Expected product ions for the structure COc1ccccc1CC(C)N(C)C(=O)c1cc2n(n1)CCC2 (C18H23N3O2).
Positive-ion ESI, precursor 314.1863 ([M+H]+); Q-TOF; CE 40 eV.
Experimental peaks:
mz|I|annotation
121.0651|100|C8H9O+
135.0557|67|C7H7N2O+
91.0545|35|C7H7+
149.0965|11|C10H13O+
93.0704|6|C7H9+
166.0981|3|C8H12N3O+
134.0730|2|C7H8N3+
